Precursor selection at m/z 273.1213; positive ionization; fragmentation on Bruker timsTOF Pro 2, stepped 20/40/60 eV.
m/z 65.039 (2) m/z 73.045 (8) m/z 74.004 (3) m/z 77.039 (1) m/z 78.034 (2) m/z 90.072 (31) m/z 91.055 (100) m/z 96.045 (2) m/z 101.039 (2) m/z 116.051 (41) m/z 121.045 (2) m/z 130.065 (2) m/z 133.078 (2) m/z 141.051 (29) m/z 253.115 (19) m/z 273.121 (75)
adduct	[M+H]+
formula	C13H15F3N2O
precursor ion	C13H16F3N2O+
fragments	253.115 C13H15F2N2O+; 141.051 C8H7F2+; 116.051 C5H7FNO+; 91.055 C7H7+; 90.072 C4H9FN+
smiles	O=C(NC(c1ccccc1)C(F)F)N1CC(CF)C1
name	N-(2,2-difluoro-1-phenylethyl)-3-(fluoromethyl)azetidine-1-carboxamide
